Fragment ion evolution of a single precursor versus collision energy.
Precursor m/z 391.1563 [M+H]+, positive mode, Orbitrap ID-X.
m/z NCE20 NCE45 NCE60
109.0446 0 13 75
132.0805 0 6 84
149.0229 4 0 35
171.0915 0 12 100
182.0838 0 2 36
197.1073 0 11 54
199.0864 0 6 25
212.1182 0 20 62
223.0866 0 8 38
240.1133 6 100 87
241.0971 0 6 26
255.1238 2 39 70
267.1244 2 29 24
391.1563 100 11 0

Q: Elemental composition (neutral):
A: C22H19FN4O2
Q: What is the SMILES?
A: Fc1ccc(C(=O)Cn2nc(C)c3c(C)n(-c4ccc(C)cc4)nc3c2=O)cc1
